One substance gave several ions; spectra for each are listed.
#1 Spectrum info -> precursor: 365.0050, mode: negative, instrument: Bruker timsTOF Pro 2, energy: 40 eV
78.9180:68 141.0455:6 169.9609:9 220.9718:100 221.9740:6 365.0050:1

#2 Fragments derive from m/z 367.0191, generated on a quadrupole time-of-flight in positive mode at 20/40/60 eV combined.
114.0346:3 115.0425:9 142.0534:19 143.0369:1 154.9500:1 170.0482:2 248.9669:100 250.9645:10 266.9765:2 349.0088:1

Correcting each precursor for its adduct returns 366.0123 from 365.0050 as [M-H]-, 366.0118 from 367.0191 as [M+H]+.
- What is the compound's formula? C17H11BrN4O
- Fragment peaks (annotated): from the [M+H]+ precursor, 248.9669 C10H6BrN2O+, 142.0534 C9H6N2+
- Can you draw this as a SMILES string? N#Cc1ccc(NC(=O)c2ccn(-c3cccc(Br)c3)n2)cc1
